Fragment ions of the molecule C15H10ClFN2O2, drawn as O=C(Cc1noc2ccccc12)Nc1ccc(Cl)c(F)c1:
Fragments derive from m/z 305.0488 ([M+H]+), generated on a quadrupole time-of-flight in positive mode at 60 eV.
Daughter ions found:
77.039	100	C6H5+
102.034	34	C7H4N+
104.050	24	C7H6N+
132.044	12	C8H6NO+
111.048	12	C6H6FN+
105.034	8
128.990	4	C6H3ClF+
92.026	4
75.023	3	C6H3+
78.033	3
130.039	3
CCS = 168.2
